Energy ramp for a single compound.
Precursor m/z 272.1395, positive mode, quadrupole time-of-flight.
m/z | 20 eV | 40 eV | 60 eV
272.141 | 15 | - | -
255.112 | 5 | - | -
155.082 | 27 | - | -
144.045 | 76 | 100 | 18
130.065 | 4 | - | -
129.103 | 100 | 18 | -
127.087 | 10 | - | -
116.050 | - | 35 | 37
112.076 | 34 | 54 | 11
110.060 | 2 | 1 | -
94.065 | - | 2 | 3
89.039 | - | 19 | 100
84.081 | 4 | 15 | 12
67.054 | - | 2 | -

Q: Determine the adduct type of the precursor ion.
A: [M+H]+
Q: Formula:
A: C15H17N3O2
Q: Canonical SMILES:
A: NC(=O)C1CCN(C(=O)c2cc3ccccc3[nH]2)CC1
Q: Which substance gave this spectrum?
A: 1-(1H-indole-2-carbonyl)piperidine-4-carboxamide
